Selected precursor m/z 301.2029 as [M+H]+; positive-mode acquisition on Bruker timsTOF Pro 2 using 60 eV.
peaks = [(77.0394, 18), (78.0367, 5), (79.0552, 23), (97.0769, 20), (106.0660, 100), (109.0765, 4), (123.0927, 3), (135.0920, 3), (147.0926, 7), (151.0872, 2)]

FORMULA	C17H24N4O
FRAGMENTS	147.0926 C9H11N2+; 135.0920 C8H11N2+; 109.0765 C6H9N2+; 106.0660 C7H8N+; 97.0769 C5H9N2+; 77.0394 C6H5+
RDBE	8
NAME	3-{[(2S,4R)-2-(4,5-dimethyl-1H-imidazol-2-yl)-4-methoxypyrrolidin-1-yl]methyl}-2-methylpyridine
SMILES	C1C(OC)CC(c2nc(C)c(C)[nH]2)N1Cc1cccnc1C
